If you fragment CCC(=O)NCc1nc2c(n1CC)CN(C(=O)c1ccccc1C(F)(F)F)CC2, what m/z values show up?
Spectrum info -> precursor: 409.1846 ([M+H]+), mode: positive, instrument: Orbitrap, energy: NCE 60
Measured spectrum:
mz 95.0599; RelativeIntensity 3 | mz 108.0679; RelativeIntensity 4 | mz 123.0914; RelativeIntensity 4 | mz 134.0711; RelativeIntensity 3 | mz 135.0916; RelativeIntensity 7 | mz 136.0994; RelativeIntensity 4 | mz 145.0260; RelativeIntensity 5 | mz 153.0821; RelativeIntensity 6 | mz 163.1102; RelativeIntensity 3 | mz 173.0209; RelativeIntensity 100 | mz 248.0822; RelativeIntensity 9 | mz 276.1135; RelativeIntensity 3 | mz 281.0963; RelativeIntensity 18 | mz 296.1200; RelativeIntensity 15 | mz 316.1265; RelativeIntensity 4 | mz 336.1328; RelativeIntensity 5
